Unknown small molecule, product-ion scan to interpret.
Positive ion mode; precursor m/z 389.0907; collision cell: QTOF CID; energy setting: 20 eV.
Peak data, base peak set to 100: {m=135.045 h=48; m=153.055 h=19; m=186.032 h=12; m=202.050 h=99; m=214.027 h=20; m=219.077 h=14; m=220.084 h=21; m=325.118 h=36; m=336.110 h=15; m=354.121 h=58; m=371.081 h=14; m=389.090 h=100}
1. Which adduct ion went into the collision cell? [M+H]+
2. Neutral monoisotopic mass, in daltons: 388.0826
3. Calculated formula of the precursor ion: C19H18ClN2O5+
4. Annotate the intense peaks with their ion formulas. 354.121 C19H18N2O5+; 336.110 C19H16N2O4+; 325.118 C18H17N2O4+; 220.084 C11H12N2O3+; 219.077 C11H11N2O3+; 214.027 C9H9ClNO3+; 202.050 C11H8NO3+; 135.045 C8H7O2+
5. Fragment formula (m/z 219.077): C11H11N2O3+
6. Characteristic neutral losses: Cl (a chlorine radical) to 354.121
7. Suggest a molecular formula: C19H17ClN2O5
8. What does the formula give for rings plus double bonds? 12
9. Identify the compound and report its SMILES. c1(Cl)cc(OC)c(OC)cc1NC(=O)c1cc(-c2ccccc2OC)on1
10. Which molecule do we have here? N-(2-chloro-4,5-dimethoxyphenyl)-5-(2-methoxyphenyl)-1,2-oxazole-3-carboxamide
